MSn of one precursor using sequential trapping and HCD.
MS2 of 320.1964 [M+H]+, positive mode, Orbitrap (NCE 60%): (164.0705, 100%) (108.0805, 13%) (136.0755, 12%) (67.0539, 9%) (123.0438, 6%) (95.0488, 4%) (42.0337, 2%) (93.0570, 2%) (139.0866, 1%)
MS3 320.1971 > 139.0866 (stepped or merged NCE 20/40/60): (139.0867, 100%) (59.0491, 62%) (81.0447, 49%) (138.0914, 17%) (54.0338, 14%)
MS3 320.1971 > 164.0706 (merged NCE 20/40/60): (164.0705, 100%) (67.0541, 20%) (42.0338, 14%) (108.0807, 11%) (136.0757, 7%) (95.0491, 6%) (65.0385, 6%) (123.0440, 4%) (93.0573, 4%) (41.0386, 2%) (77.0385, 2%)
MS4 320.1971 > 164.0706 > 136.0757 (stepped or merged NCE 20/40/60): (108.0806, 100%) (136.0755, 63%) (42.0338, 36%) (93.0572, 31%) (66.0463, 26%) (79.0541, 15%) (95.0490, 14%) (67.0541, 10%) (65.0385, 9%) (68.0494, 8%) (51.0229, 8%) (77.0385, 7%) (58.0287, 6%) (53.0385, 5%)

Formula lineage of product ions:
C17H26N3O3+ -(C10H15NO2)-> C7H11N2O+
C17H26N3O3+ -(C8H16N2O)-> C9H10NO2+ -(CO)-> C8H10NO+
{"formula": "C17H25N3O3", "smiles": "N(CC(=O)NC)(CC1CCC1)C(=O)c1cc(CC)c(=O)n(C)c1", "name": "2-[N-(cyclobutylmethyl)-1-(5-ethyl-1-methyl-6-oxo-1,6-dihydropyridin-3-yl)formamido]-N-methylacetamide"}
